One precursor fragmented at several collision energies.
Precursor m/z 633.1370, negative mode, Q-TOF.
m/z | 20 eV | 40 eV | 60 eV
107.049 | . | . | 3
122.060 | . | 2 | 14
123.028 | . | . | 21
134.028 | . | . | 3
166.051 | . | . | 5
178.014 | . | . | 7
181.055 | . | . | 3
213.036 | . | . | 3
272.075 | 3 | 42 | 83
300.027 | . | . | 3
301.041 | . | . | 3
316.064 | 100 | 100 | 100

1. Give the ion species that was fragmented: [2M-H]-
2. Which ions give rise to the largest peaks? 316.064 C16H14NO4S-, 272.075 C15H14NO2S-, 123.028 C7H7S-, 122.060 C7H8NO-
3. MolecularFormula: C16H15NO4S
4. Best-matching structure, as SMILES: COc1cc(NC(=O)C2CC2c2ccsc2)ccc1C(=O)O
